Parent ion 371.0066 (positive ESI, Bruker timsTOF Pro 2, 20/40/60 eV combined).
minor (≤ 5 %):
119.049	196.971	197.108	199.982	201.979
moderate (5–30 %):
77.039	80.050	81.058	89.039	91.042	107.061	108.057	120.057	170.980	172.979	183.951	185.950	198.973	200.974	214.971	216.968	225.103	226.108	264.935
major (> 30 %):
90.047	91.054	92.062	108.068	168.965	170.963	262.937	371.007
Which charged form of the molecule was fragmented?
[M+H]+
Anyone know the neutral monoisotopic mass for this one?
369.9987
Identify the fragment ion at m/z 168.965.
C7H6Br+
Assign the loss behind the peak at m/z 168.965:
C7H10N2O3S
Composition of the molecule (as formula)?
C14H15BrN2O3S
Rings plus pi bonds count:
8
What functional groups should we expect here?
methoxy; aniline nitrogen; sulfonamide; benzene ring; pyridine; aryl bromide
Structure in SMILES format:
COc1cc(C)c(Br)cc1S(=O)(=O)Nc1ncccc1C
